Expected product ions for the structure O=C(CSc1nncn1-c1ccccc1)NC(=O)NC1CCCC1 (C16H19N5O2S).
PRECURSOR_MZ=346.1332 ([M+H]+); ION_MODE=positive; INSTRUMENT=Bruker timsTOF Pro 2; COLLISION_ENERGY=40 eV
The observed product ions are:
add_peak(101.0352, 9) / add_peak(132.0692, 6) / add_peak(136.0224, 10) / add_peak(163.0335, 11) / add_peak(176.0287, 4) / add_peak(190.0443, 100) / add_peak(218.0391, 83) / add_peak(261.0446, 22)
